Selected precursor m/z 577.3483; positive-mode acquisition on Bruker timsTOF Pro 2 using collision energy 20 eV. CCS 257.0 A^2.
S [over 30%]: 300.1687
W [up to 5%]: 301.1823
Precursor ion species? [2M+Na]+
Molecular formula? C15H23N3O2
Top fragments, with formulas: 300.1687 C15H23N3NaO2+
Rings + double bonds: 6
